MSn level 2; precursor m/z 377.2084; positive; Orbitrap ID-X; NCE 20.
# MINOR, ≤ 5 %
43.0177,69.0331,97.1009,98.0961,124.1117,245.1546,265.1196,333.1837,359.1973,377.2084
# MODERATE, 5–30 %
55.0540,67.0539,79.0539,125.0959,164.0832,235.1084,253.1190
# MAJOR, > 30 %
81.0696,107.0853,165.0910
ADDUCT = [M+H]+
NEUTRAL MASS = 376.1998
FORMULA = C20H28N2O5
SMILES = COc1ccc(CCNC(=O)C(=O)NC2CC3(COC(C)C3)C2)cc1OC
